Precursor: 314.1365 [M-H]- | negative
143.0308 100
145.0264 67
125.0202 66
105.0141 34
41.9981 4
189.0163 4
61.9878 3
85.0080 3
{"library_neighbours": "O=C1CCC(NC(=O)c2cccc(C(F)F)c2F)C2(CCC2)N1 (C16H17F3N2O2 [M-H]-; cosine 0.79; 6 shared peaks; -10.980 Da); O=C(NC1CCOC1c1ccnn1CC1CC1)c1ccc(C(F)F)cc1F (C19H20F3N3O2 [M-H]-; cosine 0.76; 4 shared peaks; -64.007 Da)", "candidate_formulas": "C14H25N3OS2 (-0.4 ppm), C14H17N7O2 (-1.9 ppm), C9H17F4N7O (+2.2 ppm), C16H20F3NO2 (-2.7 ppm), C9H20F3N7S (-4.8 ppm); 18 CHNOPSFCl formulas within 5 ppm", "formula": "C16H20F3NO2", "fragments": "145.0264 C7H4F3-; 125.0202 C7H3F2-; 105.0141 C7H2F-; 41.9981 CNO-", "groups": "amide; benzene ring; aryl fluoride", "smiles": "CC(C)(NC(=O)c1ccc(C(F)F)c(F)c1)C1CCOCC1", "instrument": "Orbitrap ID-X", "collision_energy": "NCE 60"}
